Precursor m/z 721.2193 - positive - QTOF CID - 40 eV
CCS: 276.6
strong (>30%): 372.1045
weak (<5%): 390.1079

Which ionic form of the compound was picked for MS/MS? [2M+Na]+. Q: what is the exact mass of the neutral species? 349.1148. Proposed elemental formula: C18H20FNO3S. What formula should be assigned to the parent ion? C36H40F2N2NaO6S2+.
